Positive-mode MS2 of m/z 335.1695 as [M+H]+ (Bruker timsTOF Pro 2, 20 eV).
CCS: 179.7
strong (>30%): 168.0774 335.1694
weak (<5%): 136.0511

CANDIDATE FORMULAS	C15H25F2N2O2P (+0.2 ppm), C14H21F3N4O2 (+1.7 ppm), C11H23ClN8O2 (-3.1 ppm), C8H24ClFN8O3 (-6.5 ppm), C17H28F2S2 (+6.5 ppm); 38 CHNOPSFCl formulas within 10 ppm
FORMULA	C14H21F3N4O2
FRAGMENTS	168.0774 C7H10N3O2+, 136.0511 C6H6N3O+
SMILES	COCCn1cc(NC(=O)N2CCC(C)CC2C(F)(F)F)cn1
NAME	rac-(2R,4S)-N-[1-(2-methoxyethyl)-1H-pyrazol-4-yl]-4-methyl-2-(trifluoromethyl)piperidine-1-carboxamide
